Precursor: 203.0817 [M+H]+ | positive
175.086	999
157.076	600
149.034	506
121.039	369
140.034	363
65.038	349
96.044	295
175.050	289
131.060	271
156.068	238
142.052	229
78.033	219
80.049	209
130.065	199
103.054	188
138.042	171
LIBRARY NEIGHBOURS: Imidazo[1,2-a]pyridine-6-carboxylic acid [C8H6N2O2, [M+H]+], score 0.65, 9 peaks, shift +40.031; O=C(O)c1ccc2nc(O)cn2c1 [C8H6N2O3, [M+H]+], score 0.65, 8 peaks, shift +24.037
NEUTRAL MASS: 202.0742
FORMULA: C11H10N2O2
SMILES: O=C(O)c1ccc2nc(C3CC3)cn2c1
INSTRUMENT: Orbitrap ID-X
COLLISION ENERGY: 60% (normalized)
